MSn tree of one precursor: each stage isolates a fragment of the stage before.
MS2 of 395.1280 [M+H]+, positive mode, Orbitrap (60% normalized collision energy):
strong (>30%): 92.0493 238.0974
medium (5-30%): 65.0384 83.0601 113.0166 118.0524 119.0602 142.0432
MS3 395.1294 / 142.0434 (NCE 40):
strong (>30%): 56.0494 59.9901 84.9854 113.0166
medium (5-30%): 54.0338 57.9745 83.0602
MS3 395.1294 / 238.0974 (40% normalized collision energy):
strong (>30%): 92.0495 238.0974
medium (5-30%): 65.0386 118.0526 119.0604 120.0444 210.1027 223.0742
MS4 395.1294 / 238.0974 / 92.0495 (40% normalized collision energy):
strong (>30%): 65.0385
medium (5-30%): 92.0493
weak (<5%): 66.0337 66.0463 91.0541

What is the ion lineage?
C19H19N6O2S+, minus C14H11N3O2 gives C5H8N3S+
C19H19N6O2S+, minus C5H7N3OS gives C14H12N3O+
Give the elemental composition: C19H18N6O2S
Q: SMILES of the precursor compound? CCc1nnc(NC(=O)COc2ccc(C)cc2-n2nc3ccccc3n2)s1
